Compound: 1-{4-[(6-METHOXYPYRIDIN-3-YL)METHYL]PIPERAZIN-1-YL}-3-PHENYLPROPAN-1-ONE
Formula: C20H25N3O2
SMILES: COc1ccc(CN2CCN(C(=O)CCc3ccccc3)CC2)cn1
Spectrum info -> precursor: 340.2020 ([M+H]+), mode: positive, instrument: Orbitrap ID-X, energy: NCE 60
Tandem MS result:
mz,intensity,formula
122.060,100,C7H8NO+
94.065,17,C6H8N+
67.054,6,C5H7+
53.038,17,C4H5+
